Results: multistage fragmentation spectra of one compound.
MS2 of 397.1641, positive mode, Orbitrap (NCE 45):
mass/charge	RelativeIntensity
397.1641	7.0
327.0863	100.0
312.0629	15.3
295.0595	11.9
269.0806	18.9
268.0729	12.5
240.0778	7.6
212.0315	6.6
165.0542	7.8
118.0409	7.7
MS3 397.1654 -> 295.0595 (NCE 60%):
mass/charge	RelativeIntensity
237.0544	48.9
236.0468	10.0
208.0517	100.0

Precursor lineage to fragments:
C23H25O6+ -(C6H14O)-> C17H11O5+
1. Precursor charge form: [M+H]+
2. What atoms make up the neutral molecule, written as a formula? C23H24O6
3. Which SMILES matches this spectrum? CCCCCOC(=O)COc1ccc2c(=O)c(-c3ccccc3OC)coc2c1
